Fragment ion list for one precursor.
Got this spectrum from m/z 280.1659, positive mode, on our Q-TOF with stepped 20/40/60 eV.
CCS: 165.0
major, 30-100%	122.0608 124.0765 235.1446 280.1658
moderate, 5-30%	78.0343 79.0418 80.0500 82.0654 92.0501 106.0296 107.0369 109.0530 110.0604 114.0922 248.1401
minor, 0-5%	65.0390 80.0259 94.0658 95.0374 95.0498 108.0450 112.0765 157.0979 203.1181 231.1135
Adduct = [M+H]+
Precursor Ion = C14H22N3O3+
Formula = C14H21N3O3
Groups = amide; methoxy; tertiary amine; pyridine; pyrrolidine
Name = 2-(methoxymethyl)-1-[(5-methoxypyridin-3-yl)methyl]pyrrolidine-2-carboxamide
Smiles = C1CN(Cc2cncc(OC)c2)C(COC)(C(N)=O)C1
